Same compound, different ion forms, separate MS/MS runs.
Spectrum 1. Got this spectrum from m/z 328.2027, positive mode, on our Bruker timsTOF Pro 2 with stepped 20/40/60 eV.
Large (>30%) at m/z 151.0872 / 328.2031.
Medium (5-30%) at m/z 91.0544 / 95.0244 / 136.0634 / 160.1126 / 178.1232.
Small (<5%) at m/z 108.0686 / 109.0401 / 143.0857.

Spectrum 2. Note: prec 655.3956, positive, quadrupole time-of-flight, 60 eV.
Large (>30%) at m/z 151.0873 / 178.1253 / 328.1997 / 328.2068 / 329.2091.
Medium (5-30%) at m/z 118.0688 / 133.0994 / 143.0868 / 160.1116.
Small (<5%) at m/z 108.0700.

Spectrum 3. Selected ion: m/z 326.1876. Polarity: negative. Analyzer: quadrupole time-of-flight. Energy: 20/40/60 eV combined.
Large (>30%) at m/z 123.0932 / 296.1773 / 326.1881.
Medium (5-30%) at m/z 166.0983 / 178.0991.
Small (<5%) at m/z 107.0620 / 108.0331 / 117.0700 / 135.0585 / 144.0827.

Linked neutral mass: 327.1954 from 328.2027 as [M+H]+, 327.1942 from 655.3956 as [2M+H]+, 327.1949 from 326.1876 as [M-H]-
Identify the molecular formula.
C19H25N3O2
Determine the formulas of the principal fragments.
from the [2M+H]+ precursor, 178.1253 C11H16NO+, 151.0873 C8H11N2O+, 143.0868 C11H11+, 108.0700 C6H8N2+
What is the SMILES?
CC(C)(C)c1n[nH]cc1C(=O)N1CCC(CO)(c2ccccc2)C1
